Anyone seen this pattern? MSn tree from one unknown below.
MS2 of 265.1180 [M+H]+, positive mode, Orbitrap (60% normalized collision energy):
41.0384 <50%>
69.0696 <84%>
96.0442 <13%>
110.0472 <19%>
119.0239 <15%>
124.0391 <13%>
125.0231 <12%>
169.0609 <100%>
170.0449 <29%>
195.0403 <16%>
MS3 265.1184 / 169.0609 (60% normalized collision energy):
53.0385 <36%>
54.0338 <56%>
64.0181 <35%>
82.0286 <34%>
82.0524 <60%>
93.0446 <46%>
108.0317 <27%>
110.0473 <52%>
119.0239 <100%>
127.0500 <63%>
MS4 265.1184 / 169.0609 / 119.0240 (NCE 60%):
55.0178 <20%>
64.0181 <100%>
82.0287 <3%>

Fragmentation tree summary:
C13H17N2O4+, minus C6H8O gives C7H9N2O3+, minus CH6O2 gives C6H3N2O+
{"formula": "C13H16N2O4", "smiles": "COC(=O)c1cnc(NC(=O)C(C)C2CC2)c(O)c1"}
